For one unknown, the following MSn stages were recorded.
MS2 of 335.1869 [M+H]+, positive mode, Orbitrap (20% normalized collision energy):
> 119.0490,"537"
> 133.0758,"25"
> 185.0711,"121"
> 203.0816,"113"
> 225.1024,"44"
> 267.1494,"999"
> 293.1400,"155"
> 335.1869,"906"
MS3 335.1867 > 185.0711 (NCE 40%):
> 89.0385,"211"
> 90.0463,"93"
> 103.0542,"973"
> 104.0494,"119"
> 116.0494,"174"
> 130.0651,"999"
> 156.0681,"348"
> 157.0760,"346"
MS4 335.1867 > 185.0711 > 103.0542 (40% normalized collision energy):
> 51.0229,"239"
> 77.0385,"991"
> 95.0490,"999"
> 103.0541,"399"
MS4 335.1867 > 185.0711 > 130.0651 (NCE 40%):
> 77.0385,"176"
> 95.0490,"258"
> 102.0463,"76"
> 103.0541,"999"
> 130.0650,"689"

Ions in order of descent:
C20H23N4O+ -(C9H14N2)-> C11H9N2O+ -(C3H2N2O)-> C8H7+
C20H23N4O+ -(C9H14N2)-> C11H9N2O+ -(C2HNO)-> C9H8N+
1. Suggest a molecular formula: C20H22N4O
2. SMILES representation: CC(C)N(Cc1ccccn1)C(=O)c1cccc(Cn2ccnc2)c1
